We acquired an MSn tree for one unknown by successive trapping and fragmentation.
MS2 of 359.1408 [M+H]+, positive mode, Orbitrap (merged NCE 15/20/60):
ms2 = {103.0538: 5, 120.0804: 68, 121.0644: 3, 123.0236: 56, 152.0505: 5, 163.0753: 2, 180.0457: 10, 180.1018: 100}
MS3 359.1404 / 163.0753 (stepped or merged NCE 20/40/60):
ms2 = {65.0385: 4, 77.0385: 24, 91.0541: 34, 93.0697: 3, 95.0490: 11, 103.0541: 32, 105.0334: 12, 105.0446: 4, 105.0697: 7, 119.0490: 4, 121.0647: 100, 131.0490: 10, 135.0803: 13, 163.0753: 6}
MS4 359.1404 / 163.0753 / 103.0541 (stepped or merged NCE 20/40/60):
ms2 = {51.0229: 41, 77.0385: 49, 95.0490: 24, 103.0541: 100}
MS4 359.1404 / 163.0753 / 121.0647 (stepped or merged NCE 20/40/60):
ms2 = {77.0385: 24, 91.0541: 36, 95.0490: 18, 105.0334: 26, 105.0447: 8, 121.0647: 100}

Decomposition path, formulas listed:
C19H20FN2O4+, minus C9H9FN2O2 gives C10H11O2+, minus C2H4O2 gives C8H7+
C19H20FN2O4+, minus C9H9FN2O2 gives C10H11O2+, minus C2H2O gives C8H9O+
FORMULA	C19H19FN2O4
SMILES	COC(=O)C(Cc1ccccc1)NC(=O)CNC(=O)c1ccc(F)cc1
